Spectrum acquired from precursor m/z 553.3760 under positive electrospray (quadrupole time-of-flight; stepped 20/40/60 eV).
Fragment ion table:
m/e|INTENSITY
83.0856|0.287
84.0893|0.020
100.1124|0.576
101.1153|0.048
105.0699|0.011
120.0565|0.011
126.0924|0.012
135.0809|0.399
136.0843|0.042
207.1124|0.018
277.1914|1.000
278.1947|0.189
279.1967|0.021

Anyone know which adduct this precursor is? [2M+H]+. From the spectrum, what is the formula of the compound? C16H24N2O2. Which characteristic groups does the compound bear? methoxy; urea; benzene ring. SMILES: COc1cc(CNC(=O)NCC2CC2(C)C)ccc1C. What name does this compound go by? 3-[(2,2-dimethylcyclopropyl)methyl]-1-[(3-methoxy-4-methylphenyl)methyl]urea.
